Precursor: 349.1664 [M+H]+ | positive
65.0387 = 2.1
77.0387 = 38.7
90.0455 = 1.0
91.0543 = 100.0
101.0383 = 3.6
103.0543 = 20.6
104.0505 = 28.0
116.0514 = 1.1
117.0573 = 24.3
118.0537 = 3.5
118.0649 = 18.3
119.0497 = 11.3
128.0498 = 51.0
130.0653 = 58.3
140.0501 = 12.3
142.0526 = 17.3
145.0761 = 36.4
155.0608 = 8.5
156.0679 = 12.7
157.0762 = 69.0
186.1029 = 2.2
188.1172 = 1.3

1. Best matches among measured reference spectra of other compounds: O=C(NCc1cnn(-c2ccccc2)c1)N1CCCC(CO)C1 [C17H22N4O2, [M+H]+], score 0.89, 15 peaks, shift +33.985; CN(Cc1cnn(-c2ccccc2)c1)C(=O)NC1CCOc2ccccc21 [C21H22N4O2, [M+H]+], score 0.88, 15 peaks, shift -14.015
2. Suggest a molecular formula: C20H20N4O2
3. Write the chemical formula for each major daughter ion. 157.0762 C10H9N2+, 145.0761 C9H9N2+, 130.0653 C9H8N+, 128.0498 C9H6N+, 117.0573 C8H7N+, 104.0505 C7H6N+, 91.0543 C7H7+, 77.0387 C6H5+
4. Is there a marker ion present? 91.0543 = benzyl/tropylium; 77.0387 = phenyl
5. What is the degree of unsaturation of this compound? 13
6. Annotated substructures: urea, benzene ring, pyrazole
7. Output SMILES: CN(Cc1cnn(-c2ccccc2)c1)C(=O)NC1COc2ccccc21
8. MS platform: Bruker timsTOF Pro 2
9. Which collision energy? 60 eV
10. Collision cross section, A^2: 190.9
